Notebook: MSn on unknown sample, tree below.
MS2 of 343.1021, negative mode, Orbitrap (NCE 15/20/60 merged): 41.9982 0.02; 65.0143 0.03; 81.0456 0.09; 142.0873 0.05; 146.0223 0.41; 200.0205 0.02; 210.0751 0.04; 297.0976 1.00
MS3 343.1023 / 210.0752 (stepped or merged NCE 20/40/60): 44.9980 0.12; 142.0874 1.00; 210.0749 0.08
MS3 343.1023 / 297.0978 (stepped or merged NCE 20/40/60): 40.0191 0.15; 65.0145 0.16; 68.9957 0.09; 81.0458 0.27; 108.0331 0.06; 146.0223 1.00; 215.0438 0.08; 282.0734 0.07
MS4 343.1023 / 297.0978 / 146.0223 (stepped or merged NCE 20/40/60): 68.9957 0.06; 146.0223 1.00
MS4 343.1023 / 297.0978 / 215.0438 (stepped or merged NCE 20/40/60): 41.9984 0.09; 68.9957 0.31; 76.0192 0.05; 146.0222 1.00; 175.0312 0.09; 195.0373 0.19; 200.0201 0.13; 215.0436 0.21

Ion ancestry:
C14H14F3N4O3-, minus CH2O2 gives C13H12F3N4O-, minus C7H9N3O gives C6H3F3N-
C14H14F3N4O3-, minus CH2O2 gives C13H12F3N4O-, minus C4H6N2 gives C9H6F3N2O-
{"adduct": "[M+HCOO]-", "formula": "C13H13F3N4O", "smiles": "Cc1cc(C(=O)NC(C)c2ccc(C(F)(F)F)nc2)n[nH]1"}
